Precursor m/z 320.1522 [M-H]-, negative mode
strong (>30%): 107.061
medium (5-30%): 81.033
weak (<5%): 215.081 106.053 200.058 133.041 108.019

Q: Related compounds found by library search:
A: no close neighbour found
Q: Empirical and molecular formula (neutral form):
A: C18H19N5O
Q: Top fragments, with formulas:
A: 215.081 C10H9N5O-; 107.061 C6H7N2-
Q: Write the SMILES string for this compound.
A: CC(c1ccccc1)n1cc(NC(=O)c2c[nH]nc2C2CC2)cn1
Q: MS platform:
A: Bruker timsTOF Pro 2
Q: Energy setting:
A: 40 eV
Q: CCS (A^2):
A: 191.2
